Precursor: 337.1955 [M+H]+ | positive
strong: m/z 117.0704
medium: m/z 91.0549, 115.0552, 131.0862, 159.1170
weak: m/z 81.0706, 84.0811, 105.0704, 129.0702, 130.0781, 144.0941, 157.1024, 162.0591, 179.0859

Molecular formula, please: C18H28N2O2S. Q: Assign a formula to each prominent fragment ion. 162.0591 C6H12NO2S+; 159.1170 C12H15+; 131.0862 C10H11+; 117.0704 C9H9+; 115.0552 C9H7+; 91.0549 C7H7+. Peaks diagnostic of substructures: 91.0549 = benzyl/tropylium. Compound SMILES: CC1(C)C(NCC2CCN(S(C)(=O)=O)C2)CC1c1ccccc1. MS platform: Bruker timsTOF Pro 2. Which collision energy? 40 eV. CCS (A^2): 181.3.
